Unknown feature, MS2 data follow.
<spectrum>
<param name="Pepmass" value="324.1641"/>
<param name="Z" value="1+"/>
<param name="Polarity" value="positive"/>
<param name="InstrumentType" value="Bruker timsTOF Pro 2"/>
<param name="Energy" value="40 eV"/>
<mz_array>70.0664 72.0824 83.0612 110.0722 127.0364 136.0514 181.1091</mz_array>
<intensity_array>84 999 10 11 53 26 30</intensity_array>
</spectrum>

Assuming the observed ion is [M+H]+, M is 324.1641 - 1.0073 = 323.1568 Da.
Taking C15H19F2N5O from the 25 candidates at 10 ppm (+3.3 ppm error, RDBE 8).
Identify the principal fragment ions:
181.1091 C8H13N4O+, loss of C7H7F2N
127.0364 C7H5F2+, loss of C8H15N5O
72.0824 C4H10N+, loss of C11H10F2N4O
70.0664 C4H8N+, loss of C11H12F2N4O
Identified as CN(C)CCn1cc(NC(=O)NCc2cc(F)ccc2F)cn1 (molecular formula C15H19F2N5O).
